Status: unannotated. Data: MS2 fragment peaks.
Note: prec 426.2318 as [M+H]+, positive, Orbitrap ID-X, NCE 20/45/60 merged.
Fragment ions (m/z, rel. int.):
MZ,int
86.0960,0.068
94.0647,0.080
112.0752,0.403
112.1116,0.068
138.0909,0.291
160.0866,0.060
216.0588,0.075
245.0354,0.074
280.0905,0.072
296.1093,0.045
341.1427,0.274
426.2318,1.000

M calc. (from [M+H]+): 426.2318 - 1.0073 = 425.2245 Da
Against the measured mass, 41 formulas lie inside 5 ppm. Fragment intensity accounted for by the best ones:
C22H33ClFN3O2 0.0 ppm, 95%
C23H31N5OS -1.0 ppm, 100%
C20H29F2N5O3 +1.6 ppm, 95%
The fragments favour C23H31N5OS (-1.0 ppm; RDBE 11).
With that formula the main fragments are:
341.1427 C18H21N4OS+, loss of piperidine (C5H11N)
280.0905 C16H14N3S+, loss of C7H18N2O
216.0588 C11H10N3S+, loss of C12H22N2O
138.0909 C8H12NO+, loss of C15H20N4S
112.0752 C6H10NO+, loss of C17H22N4S
94.0647 C6H8N+, loss of C17H24N4OS
86.0960 C5H12N+, loss of C18H20N4OS
Observed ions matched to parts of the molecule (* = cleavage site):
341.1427 *CCNC(=O)C1CCN(c2nccnc2Sc2ccccc2)CC1
112.0752 *C(=O)C1CCN(*)CC1
86.0960 *N1CCCCC1
On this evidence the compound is 1-[3-(PHENYLSULFANYL)PYRAZIN-2-YL]-N-[2-(PIPERIDIN-1-YL)ETHYL]PIPERIDINE-4-CARBOXAMIDE (C23H31N5OS), SMILES O=C(NCCN1CCCCC1)C1CCN(c2nccnc2Sc2ccccc2)CC1.
